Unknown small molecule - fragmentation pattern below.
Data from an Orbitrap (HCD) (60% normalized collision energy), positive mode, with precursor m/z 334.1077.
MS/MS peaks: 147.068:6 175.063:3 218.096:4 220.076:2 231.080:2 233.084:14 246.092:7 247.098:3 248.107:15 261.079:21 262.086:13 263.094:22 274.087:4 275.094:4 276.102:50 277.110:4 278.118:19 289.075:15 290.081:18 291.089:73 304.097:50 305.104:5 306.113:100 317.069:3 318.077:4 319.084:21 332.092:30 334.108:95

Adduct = [M]+
Precursor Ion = C20H16NO4+
Fragments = 319.084 C19H13NO4+; 306.113 C19H16NO3+; 304.097 C19H14NO3+; 291.089 C18H13NO3+; 278.118 C18H16NO2+; 276.102 C18H14NO2+; 263.094 C17H13NO2+; 261.079 C17H11NO2+
Neutral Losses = CH3 (a methyl radical) to 319.084; CO (carbon monoxide) to 306.113; CH2O (formaldehyde) to 304.097
Formula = C20H16NO4+
Class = Alkaloids and derivatives > Protoberberine alkaloids and derivatives
Np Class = Alkaloids > Tyrosine alkaloids > Protoberberine alkaloids
Groups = benzene ring, pyridine
Smiles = Cc1c2[n+](cc3c4c(ccc13)OCO4)CCc1cc3c(cc1-2)OCO3
Name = Corysamine
